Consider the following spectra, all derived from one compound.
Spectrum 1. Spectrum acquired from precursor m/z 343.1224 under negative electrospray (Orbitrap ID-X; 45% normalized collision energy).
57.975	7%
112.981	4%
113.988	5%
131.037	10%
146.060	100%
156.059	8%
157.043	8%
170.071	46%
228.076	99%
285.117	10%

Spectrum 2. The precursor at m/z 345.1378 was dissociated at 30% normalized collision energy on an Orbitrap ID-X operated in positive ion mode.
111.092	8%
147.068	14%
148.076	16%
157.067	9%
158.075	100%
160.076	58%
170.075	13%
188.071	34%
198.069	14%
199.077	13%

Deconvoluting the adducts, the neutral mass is 344.1297 from 343.1224 as [M-H]-, 344.1305 from 345.1378 as [M+H]+.
What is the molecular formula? C17H20N4O2S. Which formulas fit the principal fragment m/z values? from the [M+H]+ precursor, 188.071 C11H10NO2+, 160.076 C10H10NO+, 158.075 C6H12N3S+, 148.076 C9H10NO+, 147.068 C9H9NO+. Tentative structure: CC(C)Cc1nnc(NC(=O)COc2cccc3c2ccn3C)s1. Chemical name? N-(5-isobutyl-1,3,4-thiadiazol-2-yl)-2-[(1-methyl-1H-indol-4-yl)oxy]acetamide.
